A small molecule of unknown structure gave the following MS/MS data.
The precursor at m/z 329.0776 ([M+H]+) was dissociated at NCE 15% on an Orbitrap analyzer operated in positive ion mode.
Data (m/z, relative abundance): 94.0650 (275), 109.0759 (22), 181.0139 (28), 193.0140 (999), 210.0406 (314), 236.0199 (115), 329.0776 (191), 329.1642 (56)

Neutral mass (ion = [M+H]+): 329.0776 - 1.0073 = 328.0703 Da.
My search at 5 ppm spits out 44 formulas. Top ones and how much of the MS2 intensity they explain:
C17H16N2OS2 -0.2 ppm, 100%
C13H13FN2O7 -1.1 ppm, 100%
C9H9F5N6O2 -1.2 ppm, 100%
C10H14F2N2O8 -4.6 ppm, 100%
Equally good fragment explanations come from C17H16N2OS2 and C13H13FN2O7. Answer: C17H16N2OS2, with -0.2 ppm error and RDBE 11.
Main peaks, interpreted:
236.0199 C11H10NOS2+, loss of C6H7N
210.0406 C10H12NS2+, loss of C7H5NO
193.0140 C10H9S2+, loss of C7H8N2O
94.0650 C6H8N+, loss of C11H9NOS2
Name: 3-(2-{[2,2'-bithiophene]-5-yl}ethyl)-1-phenylurea; Formula: C17H16N2OS2; SMILES: O=C(NCCc1ccc(-c2cccs2)s1)Nc1ccccc1
